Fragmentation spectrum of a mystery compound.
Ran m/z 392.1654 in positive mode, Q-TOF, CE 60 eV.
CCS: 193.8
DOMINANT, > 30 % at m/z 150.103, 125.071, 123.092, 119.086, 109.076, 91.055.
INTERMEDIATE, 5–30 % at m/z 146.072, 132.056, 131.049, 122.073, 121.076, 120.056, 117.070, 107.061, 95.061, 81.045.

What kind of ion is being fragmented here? [M+H]+. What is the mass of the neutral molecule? 391.1566. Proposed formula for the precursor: C19H26N3O4S+. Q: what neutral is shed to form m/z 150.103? C11H14O4S. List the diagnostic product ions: 91.055 = benzyl/tropylium. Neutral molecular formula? C19H25N3O4S. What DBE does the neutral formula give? 9. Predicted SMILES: CCn1cc(C2CN(S(=O)(=O)c3cccc4c3OC(C)(C)C4)CCO2)cn1. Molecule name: 4-[(2,2-dimethyl-2,3-dihydro-1-benzofuran-7-yl)sulfonyl]-2-(1-ethyl-1H-pyrazol-4-yl)morpholine.
